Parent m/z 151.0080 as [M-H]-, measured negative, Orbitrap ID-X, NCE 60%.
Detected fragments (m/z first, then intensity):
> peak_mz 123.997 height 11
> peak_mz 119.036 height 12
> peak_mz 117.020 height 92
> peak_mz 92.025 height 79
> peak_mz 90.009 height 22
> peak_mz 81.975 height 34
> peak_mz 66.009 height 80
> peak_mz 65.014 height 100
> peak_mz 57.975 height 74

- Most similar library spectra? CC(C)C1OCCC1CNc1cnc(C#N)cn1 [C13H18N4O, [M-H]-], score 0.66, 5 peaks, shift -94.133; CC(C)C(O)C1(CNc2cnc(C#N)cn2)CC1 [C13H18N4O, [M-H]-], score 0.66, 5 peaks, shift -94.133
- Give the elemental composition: C5H4N4S
- Contained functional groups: thiol; imidazole; pyrimidine
- SMILES: Sc1ncnc2nc[nH]c12
- Identify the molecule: mercaptopurine
